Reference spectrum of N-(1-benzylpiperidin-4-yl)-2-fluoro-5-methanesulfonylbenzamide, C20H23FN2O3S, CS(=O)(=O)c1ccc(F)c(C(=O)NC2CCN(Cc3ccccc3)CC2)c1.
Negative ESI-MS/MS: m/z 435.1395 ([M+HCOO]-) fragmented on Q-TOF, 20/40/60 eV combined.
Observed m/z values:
78.985 6 CH3O2S-
110.017 8
153.001 6 C7H5O2S-
157.984 5 C6H3FO2S-
173.008 100 C7H6FO2S-
389.133 54 C20H22FN2O3S-
